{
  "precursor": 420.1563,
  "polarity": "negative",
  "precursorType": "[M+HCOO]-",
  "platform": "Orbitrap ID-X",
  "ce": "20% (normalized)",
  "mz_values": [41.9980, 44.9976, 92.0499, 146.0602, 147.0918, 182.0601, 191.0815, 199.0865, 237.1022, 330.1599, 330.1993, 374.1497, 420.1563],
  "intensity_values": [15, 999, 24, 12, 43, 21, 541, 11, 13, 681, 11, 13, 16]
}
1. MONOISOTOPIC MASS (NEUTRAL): 375.1583
2. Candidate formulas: C22H21N3O3 (-0.5 ppm), C16H22N7O2P (+2.2 ppm), C10H24F2N7O4P (-3.9 ppm); 42 CHNOPSFCl formulas within 5 ppm
3. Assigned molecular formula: C22H21N3O3
4. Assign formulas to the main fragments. 330.1599 C21H20N3O-; 44.9976 CHO2-
5. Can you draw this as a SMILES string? O=C(NCc1cccc2ccccc12)NCC1CN(c2ccccc2)C(=O)O1
